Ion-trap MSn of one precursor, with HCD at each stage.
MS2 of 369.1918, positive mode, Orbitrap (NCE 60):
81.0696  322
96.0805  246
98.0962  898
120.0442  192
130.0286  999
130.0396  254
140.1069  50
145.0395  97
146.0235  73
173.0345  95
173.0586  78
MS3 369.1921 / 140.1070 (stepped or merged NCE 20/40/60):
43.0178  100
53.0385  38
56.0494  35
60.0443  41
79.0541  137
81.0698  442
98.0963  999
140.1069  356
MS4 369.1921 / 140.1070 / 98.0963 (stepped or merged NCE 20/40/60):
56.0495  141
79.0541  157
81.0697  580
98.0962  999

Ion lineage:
C20H25N4O3+, minus C12H11N3O2 gives C8H14NO+, minus C2H2O gives C6H12N+
1. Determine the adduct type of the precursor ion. [M+H]+
2. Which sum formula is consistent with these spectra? C20H24N4O3
3. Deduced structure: CC(=O)NC(c1nc(-c2ccc(C(=O)NC3CC3)cc2)no1)C1CCCC1
